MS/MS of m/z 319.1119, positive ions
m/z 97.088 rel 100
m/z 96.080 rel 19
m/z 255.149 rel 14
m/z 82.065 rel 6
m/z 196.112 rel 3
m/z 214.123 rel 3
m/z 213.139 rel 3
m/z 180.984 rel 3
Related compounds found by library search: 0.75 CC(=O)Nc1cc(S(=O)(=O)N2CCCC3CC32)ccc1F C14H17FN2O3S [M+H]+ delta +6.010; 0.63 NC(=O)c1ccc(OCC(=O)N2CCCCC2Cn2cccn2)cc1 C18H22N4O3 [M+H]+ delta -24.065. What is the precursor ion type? [M+H]+. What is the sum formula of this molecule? C16H18N2O3S. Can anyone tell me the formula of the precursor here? C16H19N2O3S+. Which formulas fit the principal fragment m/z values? 97.088 C6H11N+; 96.080 C6H10N+; 82.065 C5H8N+. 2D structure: Cc1nc(S(=O)(=O)N2CCCC3CC32)c(-c2ccccc2)o1. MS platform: Orbitrap ID-X. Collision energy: 20% (normalized).
